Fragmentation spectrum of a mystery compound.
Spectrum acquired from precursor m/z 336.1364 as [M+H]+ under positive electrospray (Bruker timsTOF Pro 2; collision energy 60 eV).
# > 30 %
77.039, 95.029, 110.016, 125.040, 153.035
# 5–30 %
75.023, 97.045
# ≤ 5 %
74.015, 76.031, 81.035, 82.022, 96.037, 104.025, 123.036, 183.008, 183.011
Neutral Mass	335.1281
Precursor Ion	C16H19FN3O4+
Diagnostic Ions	77.039 = phenyl
Formula	C16H18FN3O4
Groups	amide, methoxy, benzene ring, aryl fluoride
Smiles	C1CCC(c2nnc(CNC(=O)c3ccc(OC)c(F)c3)o2)CO1
